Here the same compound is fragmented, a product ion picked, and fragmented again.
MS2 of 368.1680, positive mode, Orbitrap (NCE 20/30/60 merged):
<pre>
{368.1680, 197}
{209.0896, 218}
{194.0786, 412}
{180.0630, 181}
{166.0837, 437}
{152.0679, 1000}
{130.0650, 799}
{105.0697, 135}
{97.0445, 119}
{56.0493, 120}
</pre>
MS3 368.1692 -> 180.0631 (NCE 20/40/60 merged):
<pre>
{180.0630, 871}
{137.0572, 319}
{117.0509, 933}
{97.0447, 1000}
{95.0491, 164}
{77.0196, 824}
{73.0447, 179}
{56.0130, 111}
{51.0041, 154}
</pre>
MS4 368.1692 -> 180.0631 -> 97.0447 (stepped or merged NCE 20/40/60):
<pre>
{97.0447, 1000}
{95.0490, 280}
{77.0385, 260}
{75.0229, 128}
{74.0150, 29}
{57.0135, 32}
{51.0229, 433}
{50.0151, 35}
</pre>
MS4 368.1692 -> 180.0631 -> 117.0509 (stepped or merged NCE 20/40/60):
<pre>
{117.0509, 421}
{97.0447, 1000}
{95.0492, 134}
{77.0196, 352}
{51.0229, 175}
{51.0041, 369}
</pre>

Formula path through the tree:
C17H21F3N5O+ -(C10H12N4)-> C7H9F3NO+ -(CH3F2NO)-> C6H6F+
C17H21F3N5O+ -(C10H12N4)-> C7H9F3NO+ -(CH2FNO)-> C6H7F2+
Adduct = [M+H]+
Formula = C17H20F3N5O
Smiles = C(C(=O)N1CCCC(C(F)(F)F)C1)n1nnc(Cc2ccc(C)cc2)n1
Name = 2-{5-[(4-methylphenyl)methyl]-2H-1,2,3,4-tetrazol-2-yl}-1-[3-(trifluoromethyl)piperidin-1-yl]ethan-1-one
